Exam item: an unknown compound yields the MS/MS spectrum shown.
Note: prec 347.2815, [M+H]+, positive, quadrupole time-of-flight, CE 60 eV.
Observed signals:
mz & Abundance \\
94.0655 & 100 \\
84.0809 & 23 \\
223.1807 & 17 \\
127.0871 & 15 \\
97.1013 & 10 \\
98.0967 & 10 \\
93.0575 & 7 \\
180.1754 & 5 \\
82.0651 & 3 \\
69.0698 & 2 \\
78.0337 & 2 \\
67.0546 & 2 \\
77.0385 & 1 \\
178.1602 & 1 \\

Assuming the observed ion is [M+H]+, M is 347.2815 - 1.0073 = 346.2742 Da.
formula_candidates=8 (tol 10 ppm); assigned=C20H34N4O; error=+2.8 ppm; rdbe=6
Fragment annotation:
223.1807 C13H23N2O+, loss of C7H12N2
127.0871 C6H11N2O+, loss of C14H24N2
98.0967 C6H12N+, loss of C14H23N3O
97.1013 C7H13+, loss of C13H22N4O
94.0655 C6H8N+, loss of C14H27N3O
93.0575 C6H7N+, loss of C14H28N3O
84.0809 C5H10N+, loss of C15H25N3O; tetrahydropyridinium (piperidine type)
Structural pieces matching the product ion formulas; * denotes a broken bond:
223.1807 *C(=O)NC1CCN(CC2CCCCC2)CC1
127.0871 *C(=O)NC1CCN(*)CC1
98.0967 *CN1CCC(*)CC1
97.1013 *CC1CCCCC1
Annotation: CN(Cc1cccn1C)C(=O)NC1CCN(CC2CCCCC2)CC1, C20H34N4O
